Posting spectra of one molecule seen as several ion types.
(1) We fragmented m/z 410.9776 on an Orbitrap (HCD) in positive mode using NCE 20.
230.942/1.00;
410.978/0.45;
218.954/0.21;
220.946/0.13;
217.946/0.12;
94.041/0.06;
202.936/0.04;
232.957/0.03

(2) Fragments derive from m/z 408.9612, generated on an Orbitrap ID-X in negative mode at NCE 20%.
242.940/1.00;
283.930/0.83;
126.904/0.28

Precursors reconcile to 409.9703 from 410.9776 as [M+H]+; 409.9685 from 408.9612 as [M-H]-.
Q: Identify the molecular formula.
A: C14H11IN4OS
Q: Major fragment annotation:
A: from the [M-H]- precursor, 126.904 I-
Q: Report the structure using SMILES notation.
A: CC(=O)c1nnc(-c2cccs2)n1Nc1ccc(I)cc1
